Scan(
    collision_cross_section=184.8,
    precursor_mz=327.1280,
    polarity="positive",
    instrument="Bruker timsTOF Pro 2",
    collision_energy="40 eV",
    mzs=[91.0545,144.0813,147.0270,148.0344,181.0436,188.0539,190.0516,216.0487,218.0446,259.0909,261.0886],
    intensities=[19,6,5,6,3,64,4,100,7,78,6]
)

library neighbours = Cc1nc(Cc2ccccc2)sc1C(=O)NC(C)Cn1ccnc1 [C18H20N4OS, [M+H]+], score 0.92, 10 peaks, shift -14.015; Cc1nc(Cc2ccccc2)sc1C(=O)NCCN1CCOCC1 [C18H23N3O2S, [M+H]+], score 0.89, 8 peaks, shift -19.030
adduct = [M+H]+
candidate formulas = C17H18N4OS (+1.8 ppm), C18H19N2O2P (+7.1 ppm), C9H17ClF2N8O (+7.8 ppm); 54 CHNOPSFCl formulas within 10 ppm
formula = C17H18N4OS
smiles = Cc1nc(Cc2ccccc2)sc1C(=O)NCCn1ccnc1
